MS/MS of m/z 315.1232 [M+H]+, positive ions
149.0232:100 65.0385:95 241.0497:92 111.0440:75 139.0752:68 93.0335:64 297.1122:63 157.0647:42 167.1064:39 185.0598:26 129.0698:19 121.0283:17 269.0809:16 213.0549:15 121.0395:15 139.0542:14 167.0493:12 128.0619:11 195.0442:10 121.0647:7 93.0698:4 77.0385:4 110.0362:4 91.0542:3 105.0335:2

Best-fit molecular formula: C18H18O5. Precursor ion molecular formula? C18H19O5+. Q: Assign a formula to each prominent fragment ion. 241.0497 C14H9O4+; 149.0232 C8H5O3+; 139.0752 C8H11O2+. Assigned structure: CCOc1ccc(C(=O)c2ccccc2C(=O)O)cc1OCC. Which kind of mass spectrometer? Orbitrap ID-X, MSn scans merged into one pseudo-MS2. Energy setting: merged NCE 15/20/40/60.
